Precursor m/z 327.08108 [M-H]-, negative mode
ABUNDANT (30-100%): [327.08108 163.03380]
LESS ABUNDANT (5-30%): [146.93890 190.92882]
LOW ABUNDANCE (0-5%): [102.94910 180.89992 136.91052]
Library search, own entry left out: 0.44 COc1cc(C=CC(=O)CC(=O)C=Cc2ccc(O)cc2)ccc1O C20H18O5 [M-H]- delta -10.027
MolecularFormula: C17H16N2O3S
Peak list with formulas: 163.03380 C8H7N2S-
Precursor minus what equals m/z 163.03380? C9H8O3
Can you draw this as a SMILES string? Cc1ccc2nc(NC(=O)C3C4CC5OC(=O)C3C5C4)sc2c1
Which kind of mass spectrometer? Orbitrap ID-X
Energy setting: NCE 20
